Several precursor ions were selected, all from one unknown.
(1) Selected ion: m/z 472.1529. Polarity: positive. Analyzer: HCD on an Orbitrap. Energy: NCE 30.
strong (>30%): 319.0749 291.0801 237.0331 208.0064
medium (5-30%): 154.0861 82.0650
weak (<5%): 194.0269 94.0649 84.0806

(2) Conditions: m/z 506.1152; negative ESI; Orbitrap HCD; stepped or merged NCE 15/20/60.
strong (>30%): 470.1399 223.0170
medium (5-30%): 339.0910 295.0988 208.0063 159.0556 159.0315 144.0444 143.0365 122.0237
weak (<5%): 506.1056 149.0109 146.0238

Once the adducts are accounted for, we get 471.1456 from 472.1529 as [M+H]+, 471.1458 from 506.1152 as [M+Cl]-.
Question: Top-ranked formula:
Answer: C23H25N3O6S
Question: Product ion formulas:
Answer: from the [M+Cl]- precursor, 470.1399 C23H24N3O6S-
Question: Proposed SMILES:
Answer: COc1ccc(NC(=O)C2CCN(S(=O)(=O)c3ccc4[nH]c(=O)ccc4c3)CC2)c(OC)c1
